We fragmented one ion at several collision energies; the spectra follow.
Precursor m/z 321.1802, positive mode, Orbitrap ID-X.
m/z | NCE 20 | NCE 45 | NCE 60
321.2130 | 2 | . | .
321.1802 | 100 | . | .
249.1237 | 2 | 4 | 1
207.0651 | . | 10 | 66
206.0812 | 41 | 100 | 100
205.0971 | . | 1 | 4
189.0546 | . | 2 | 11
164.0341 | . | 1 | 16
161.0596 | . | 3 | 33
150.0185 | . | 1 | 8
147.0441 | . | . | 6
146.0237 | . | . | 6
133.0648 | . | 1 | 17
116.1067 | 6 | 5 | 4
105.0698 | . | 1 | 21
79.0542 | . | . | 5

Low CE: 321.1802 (C17H25N2O4+) most intense. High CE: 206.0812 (C11H12NO3+) most intense.
- Precursor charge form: [M+H]+
- Assign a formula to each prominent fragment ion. 207.0651 C11H11O4+, 206.0812 C11H12NO3+, 189.0546 C11H9O3+, 164.0341 C8H6NO3+, 161.0596 C10H9O2+, 133.0648 C9H9O+, 105.0698 C8H9+
- Give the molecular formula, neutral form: C17H24N2O4
- Deduced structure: CC1CCOCCN1C(=O)c1coc2c1C(=O)NCC(C)(C)C2
